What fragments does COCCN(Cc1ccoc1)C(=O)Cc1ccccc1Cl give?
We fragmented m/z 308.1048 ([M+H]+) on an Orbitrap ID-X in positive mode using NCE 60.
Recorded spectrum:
tall (above 30% of base peak)	81.0332 [C5H5O+]
medium (5-30%)	53.0383 [C4H5+]; 125.0149 [C7H6Cl+]
short (below 5%)	88.0754 [C4H10NO+]
